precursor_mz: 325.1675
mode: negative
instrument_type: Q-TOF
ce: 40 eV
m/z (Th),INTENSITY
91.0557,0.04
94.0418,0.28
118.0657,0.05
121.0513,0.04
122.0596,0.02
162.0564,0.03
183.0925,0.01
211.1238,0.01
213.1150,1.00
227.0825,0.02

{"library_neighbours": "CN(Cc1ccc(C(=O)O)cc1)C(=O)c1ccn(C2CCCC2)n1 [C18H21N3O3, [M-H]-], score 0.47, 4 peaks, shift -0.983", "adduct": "[M-H]-", "neutral_mass": "326.1743", "formula": "C18H22N4O2", "fragments": "213.1150 C12H13N4-, 118.0657 C8H8N-, 94.0418 C4H4N3-", "name": "3-{[3-(3-methylcyclobutyl)-3H,4H,5H,6H,7H-[1,2,3]triazolo[4,5-c]pyridin-5-yl]methyl}benzoic acid", "smiles": "CC1CC(n2nnc3c2CN(Cc2cccc(C(=O)O)c2)CC3)C1"}
